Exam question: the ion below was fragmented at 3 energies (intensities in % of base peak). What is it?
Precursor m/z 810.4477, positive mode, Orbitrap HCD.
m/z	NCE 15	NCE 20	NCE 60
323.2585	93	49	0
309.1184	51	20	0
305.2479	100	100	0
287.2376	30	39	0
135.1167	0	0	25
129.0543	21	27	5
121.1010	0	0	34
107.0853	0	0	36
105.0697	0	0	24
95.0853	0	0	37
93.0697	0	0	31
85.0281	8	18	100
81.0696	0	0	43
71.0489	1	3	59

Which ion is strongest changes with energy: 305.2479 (C20H33O2+) at the low end, 85.0281 (C4H5O2+) at the high end.
Give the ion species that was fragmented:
[M+NH4]+
Molecular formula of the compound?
C38H64O17
Identify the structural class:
Lipids and lipid-like molecules > Prenol lipids > Terpene glycosides
Molecular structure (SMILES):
C1(OC2OC(C)C(O)C(O)C2O)C(CO)OC(OC2CCC3(C)C4CCC(C)(C(CO)OC5OC(CO)C(O)C(O)C5O)CC4=CCC3C2(C)C)C(O)C1O
